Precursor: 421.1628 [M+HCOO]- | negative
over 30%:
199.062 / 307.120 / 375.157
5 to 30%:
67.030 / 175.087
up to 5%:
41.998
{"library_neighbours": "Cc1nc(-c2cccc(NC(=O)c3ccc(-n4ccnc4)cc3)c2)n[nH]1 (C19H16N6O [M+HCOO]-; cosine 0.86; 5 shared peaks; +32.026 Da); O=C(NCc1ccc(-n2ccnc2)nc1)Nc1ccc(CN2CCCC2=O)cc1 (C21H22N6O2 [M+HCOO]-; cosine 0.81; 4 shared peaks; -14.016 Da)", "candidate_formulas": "C20H20N6O2 (-0.5 ppm), C17H24ClF3N4 (+1.2 ppm), C17H26F2N2O3S (+3.7 ppm), C14H30FO8P (-4.3 ppm); 53 CHNOPSFCl formulas within 5 ppm", "formula": "C20H20N6O2", "precursor_ion": "C21H21N6O4-", "fragments": "375.157 C20H19N6O2-; 307.120 C17H15N4O2-; 199.062 C10H7N4O-; 175.087 C10H11N2O-; 67.030 C3H3N2-", "neutral_losses": "CH2O2 (formic acid from the adduct) to 375.157", "smiles": "O=C(NCc1cccnc1-n1ccnc1)Nc1cccc(C(=O)NC2CC2)c1", "instrument": "Orbitrap ID-X", "collision_energy": "NCE 15"}
